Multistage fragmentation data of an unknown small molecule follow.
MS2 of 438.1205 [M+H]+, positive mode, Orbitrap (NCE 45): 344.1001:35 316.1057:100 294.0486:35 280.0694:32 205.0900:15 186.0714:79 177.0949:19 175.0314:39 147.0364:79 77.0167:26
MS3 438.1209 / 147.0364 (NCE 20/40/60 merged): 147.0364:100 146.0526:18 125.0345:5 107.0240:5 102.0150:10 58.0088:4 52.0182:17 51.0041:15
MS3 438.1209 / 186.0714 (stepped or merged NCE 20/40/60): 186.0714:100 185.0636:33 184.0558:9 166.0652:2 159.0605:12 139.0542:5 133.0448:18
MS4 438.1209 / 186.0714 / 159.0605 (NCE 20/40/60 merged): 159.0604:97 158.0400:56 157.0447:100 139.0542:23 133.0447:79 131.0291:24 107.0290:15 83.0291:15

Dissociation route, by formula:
C19H19F3N5O2S+, minus C7H10F2N4O2S gives C12H9FN+, minus CHN gives C11H8F+
Provide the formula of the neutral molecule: C19H18F3N5O2S. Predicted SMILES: C12CSC(N)=NC1(c1cc(NC(=O)c3cnc(C(F)F)cn3)ccc1F)COC2C. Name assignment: Elenbecestat.
